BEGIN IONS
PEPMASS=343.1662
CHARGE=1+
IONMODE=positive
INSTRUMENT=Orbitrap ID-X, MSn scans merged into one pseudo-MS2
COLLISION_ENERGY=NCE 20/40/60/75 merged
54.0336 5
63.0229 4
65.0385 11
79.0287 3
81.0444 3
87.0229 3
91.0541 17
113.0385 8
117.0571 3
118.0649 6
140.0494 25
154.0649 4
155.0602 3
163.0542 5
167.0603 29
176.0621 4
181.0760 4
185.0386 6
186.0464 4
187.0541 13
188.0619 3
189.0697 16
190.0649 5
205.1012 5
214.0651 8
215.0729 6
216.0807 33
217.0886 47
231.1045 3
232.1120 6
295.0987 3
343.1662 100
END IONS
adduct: [M+H]+
neutral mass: 342.1593
formula: C20H18N6
rdbe: 15
smiles: n1c(-c2ccc(C)cc2)c(-c2ccc(C)cc2)nc2c(N)nnc(N)c12
